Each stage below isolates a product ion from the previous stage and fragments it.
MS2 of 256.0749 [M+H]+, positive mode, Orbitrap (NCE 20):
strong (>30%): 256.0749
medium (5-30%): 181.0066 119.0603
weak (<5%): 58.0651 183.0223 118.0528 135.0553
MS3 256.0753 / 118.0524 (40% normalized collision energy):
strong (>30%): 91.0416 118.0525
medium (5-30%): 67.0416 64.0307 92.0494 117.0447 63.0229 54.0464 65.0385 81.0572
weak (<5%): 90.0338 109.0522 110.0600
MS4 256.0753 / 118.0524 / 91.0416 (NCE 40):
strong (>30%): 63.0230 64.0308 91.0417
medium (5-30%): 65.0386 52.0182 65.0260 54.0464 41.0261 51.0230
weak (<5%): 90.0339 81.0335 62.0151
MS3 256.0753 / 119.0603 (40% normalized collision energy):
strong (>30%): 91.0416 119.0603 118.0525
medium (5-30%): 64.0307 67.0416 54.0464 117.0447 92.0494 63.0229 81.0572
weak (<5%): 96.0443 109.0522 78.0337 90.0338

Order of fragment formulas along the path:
C10H14N3O3S+, minus C3H8NO3S gives C7H6N2+, minus CHN gives C6H5N+
C10H14N3O3S+, minus C3H7NO3S gives C7H7N2+
formula: C10H13N3O3S
smiles: CC(O)CNS(=O)(=O)c1c[nH]c2ncccc12
